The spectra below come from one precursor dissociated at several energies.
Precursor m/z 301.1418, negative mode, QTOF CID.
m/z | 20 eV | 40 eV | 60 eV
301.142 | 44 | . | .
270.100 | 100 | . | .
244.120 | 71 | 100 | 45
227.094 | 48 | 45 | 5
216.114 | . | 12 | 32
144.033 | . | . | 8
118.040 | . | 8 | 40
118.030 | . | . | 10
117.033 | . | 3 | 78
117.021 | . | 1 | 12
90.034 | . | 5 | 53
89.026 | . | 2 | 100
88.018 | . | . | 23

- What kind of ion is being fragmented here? [M-H]-
- For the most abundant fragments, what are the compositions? 270.100 C13H12N5O2-; 244.120 C12H14N5O-; 227.094 C12H11N4O-; 118.040 C6H4N3-; 90.034 C6H4N-
- What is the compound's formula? C14H18N6O2
- Candidate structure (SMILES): CNC(=O)NC1CCN(C(=O)c2cccc3nn[nH]c23)CC1
